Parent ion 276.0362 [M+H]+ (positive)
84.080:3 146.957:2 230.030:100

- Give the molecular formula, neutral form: C10H13NO4S2
- Annotate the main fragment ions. 230.030 C9H12NO2S2+
- In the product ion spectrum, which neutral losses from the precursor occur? CH2O2 (formic acid (or H2O + CO)) to 230.030
- Resolved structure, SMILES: O=C(O)C1CCCCN1S(=O)(=O)c1cccs1
- Instrument: Orbitrap ID-X
- CE: NCE 15
